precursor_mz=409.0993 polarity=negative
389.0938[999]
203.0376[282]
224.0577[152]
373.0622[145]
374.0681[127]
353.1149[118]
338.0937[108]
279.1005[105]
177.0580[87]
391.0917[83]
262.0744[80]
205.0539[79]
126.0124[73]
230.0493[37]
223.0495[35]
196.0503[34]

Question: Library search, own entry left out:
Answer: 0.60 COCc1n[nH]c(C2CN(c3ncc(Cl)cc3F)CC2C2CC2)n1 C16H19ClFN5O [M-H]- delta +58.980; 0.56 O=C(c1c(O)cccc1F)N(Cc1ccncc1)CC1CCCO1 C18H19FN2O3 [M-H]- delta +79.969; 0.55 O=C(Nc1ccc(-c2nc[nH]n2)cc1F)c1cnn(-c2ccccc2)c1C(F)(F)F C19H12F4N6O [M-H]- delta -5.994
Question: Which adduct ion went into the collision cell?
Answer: [M-H]-
Question: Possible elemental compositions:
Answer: C20H16ClFN6O (+1.9 ppm), C17H28ClO5PS (-4.3 ppm), C17H26Cl2FN2O2P (-6.6 ppm), C12H23Cl2F3N6S (+7.7 ppm); 225 CHNOPSFCl formulas within 10 ppm
Question: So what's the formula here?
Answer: C20H16ClFN6O
Question: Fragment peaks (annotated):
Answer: 389.0938 C20H14ClN6O-, 374.0681 C19H11ClN6O-, 373.0622 C19H10ClN6O-, 353.1149 C20H13N6O-, 279.1005 C14H11N6O-, 205.0539 C11H10ClN2-, 203.0376 C9H4FN4O-, 177.0580 C8H6FN4-
Question: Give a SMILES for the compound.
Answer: CCc1c(C(=O)Nc2cc(-c3nc[nH]n3)ccc2F)cnn1-c1cccc(Cl)c1
Question: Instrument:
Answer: Bruker timsTOF Pro 2
Question: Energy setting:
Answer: 40 eV
Question: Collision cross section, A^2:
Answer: 190.5
